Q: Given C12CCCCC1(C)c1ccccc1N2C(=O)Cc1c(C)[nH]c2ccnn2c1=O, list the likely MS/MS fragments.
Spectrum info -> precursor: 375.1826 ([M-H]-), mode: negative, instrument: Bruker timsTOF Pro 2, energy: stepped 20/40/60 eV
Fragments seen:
large | 160.0519 [C8H6N3O-], 188.0467 [C9H6N3O2-], 375.1835 [C22H23N4O2-]
medium | 132.0454 [C8H6NO-], 186.1286 [C13H16N-]
small | 184.1133 [C13H14N-]
CCS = 187.5
